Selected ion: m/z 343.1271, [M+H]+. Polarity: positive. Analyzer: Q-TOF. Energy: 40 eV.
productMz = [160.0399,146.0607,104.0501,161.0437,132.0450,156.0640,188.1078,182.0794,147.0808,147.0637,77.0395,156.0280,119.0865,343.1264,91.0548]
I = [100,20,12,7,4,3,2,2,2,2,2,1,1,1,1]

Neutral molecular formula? C16H17F3N2O3. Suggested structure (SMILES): Cc1nc2ccc(C(=O)N3CC(C(F)(F)F)OC(C)(C)C3)cc2o1.
